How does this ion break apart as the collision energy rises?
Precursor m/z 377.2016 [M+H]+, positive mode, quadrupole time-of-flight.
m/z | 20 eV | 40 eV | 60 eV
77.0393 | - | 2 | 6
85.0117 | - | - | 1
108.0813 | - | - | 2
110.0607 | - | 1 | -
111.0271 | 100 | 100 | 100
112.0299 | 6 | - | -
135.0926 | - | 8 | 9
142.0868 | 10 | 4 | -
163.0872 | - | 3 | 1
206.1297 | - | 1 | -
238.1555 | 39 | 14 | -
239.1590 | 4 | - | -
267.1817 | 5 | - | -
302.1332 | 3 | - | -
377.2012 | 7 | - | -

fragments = 238.1555 C12H20N3O2+; 142.0868 C7H12NO2+; 111.0271 C6H7S+
formula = C19H28N4O2S
smiles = COCCN1C(=O)CC(CNCc2sccc2C)C1c1cnn(C)c1C
